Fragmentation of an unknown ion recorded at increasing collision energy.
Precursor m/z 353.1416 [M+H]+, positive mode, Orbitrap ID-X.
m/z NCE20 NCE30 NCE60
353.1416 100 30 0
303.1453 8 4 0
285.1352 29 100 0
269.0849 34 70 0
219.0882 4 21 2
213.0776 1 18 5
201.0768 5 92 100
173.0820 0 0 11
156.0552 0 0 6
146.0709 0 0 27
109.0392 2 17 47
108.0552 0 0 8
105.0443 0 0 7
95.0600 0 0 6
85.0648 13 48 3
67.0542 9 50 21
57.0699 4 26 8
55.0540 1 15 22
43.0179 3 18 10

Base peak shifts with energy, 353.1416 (C16H19F2N4O3+) first, then 201.0768 (C10H9N4O+) at the top of the ramp.
{"fragments": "269.0849 C11H11F2N4O2+; 219.0882 C10H11N4O2+; 213.0776 C11H9N4O+; 201.0768 C10H9N4O+; 173.0820 C9H9N4+; 146.0709 C8H8N3+; 109.0392 C5H5N2O+; 85.0648 C5H9O+", "formula": "C16H18F2N4O3", "name": "N-[6-(difluoromethoxy)pyridin-3-yl]-5-methyl-1-(oxan-4-yl)-1H-pyrazole-4-carboxamide", "smiles": "Cc1c(C(=O)Nc2ccc(OC(F)F)nc2)cnn1C1CCOCC1"}
